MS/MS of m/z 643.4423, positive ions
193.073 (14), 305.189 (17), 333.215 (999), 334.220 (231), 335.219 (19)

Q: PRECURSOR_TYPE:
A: [2M+Na]+
Q: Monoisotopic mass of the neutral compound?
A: 310.2256
Q: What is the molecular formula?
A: C17H30N2O3
Q: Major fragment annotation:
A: 333.215 C17H30N2NaO3+
Q: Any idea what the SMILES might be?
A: COCCC1(C(=O)N2CCCN(C(=O)C(C)C)CC2)CCC1
Q: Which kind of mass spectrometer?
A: Bruker timsTOF Pro 2
Q: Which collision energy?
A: 60 eV
Q: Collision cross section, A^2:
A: 242.9
